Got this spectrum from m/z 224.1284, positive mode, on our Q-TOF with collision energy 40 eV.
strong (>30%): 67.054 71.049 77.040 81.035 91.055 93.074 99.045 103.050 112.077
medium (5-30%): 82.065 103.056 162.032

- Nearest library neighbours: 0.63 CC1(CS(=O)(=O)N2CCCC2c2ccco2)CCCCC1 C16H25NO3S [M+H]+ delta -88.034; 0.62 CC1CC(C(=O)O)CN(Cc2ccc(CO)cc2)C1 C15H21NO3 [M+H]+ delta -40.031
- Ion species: [M+H-CH3OH]+
- neutral_monoisotopic_mass: 255.1471
- Candidate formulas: C13H21NO4 (+1.1 ppm), C7H22N5O3P (+5.1 ppm), C14H22FNS (+6.4 ppm); 8 CHNOPSFCl formulas within 10 ppm
- What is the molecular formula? C13H21NO4
- Main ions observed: 112.077 C6H10NO+; 99.045 C5H7O2+; 82.065 C5H8N+; 81.035 C5H5O+; 77.040 C6H5+; 71.049 C4H7O+; 67.054 C5H7+
- What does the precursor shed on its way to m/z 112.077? C6H8O2
- Give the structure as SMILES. COC1(CC(=O)N(C)C2CC(C(=O)O)C2)CCC1
